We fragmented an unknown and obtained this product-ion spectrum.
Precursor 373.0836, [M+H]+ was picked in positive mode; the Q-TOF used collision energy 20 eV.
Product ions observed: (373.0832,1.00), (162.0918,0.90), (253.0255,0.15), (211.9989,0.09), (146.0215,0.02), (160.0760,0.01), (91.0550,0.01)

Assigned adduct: [M+H]+. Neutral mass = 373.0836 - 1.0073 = 372.0763 Da.
Of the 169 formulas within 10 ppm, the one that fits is C16H15F3N2O3S (+2.1 ppm, RDBE 9).
Breaking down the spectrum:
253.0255 C8H8F3N2O2S+, loss of C8H8O
211.9989 C6H5F3NO2S+, loss of C10H11NO
162.0918 C10H12NO+, loss of C6H4F3NO2S
Which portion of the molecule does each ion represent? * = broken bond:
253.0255 *CCN(*)S(=O)(=O)c1ccc(C(F)(F)F)nc1
211.9989 *S(=O)(=O)c1ccc(C(F)(F)F)nc1
162.0918 *N1CCOCC1c1ccccc1
Candidate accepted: O=S(=O)(c1ccc(C(F)(F)F)nc1)N1CCOCC1c1ccccc1, C16H15F3N2O3S.
